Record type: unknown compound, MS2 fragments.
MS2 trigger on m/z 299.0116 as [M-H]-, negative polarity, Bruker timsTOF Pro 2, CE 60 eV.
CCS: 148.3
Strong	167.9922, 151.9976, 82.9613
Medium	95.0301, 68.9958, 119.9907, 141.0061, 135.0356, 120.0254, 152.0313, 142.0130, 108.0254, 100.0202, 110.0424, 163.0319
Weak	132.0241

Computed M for [M-H]-: 299.0116 + 1.0073 = 300.0189
Of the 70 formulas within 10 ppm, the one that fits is C9H8F4N2O3S (-1.0 ppm, RDBE 5).
Interpretation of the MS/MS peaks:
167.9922 C7H3FNOS-, loss of C2H4F3NO2
142.0130 C6H5FNS-, loss of C3H2F3NO3
132.0241 C8H3FN-, loss of CH4F3NO3S
120.0254 C7H3FN-, loss of C2H4F3NO3S
108.0254 C6H3FN-, loss of C3H4F3NO3S
95.0301 C6H4F-, loss of C3H3F3N2O3S
68.9958 CF3-, loss of C8H7FN2O3S
Substructure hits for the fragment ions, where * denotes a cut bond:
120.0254 *CNc1ccc(F)cc1*
108.0254 *Nc1ccc(F)cc1*
95.0301 *c1ccc(F)cc1*
68.9958 *C(F)(F)F
Solution: 2-[(4-fluoro-2-trifluoromethanesulfonylphenyl)amino]acetamide (C9H8F4N2O3S), SMILES NC(=O)CNc1ccc(F)cc1S(=O)(=O)C(F)(F)F.
